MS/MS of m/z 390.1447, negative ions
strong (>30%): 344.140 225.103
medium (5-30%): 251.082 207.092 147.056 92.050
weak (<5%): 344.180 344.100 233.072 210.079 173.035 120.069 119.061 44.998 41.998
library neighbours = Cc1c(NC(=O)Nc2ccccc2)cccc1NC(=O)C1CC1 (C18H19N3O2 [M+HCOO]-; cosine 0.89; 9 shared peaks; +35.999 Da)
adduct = [M+HCOO]-
formula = C21H19N3O2
fragments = 344.140 C21H18N3O2-, 251.082 C15H11N2O2-, 233.072 C15H9N2O-, 225.103 C14H13N2O-, 207.092 C14H11N2-, 147.056 C8H7N2O-, 92.050 C6H6N-, 41.998 CNO-
neutral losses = CH2O2 (formic acid from the adduct) to 344.140
rdbe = 14
smiles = c1c(NC(=O)Nc2ccccc2)ccc(NC(=O)c2ccccc2)c1C
name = N-{4-[(anilinocarbonyl)amino]-2-methylphenyl}benzamide
instrument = Orbitrap ID-X, MSn scans merged into one pseudo-MS2
collision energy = stepped or merged NCE 15/20/40/60
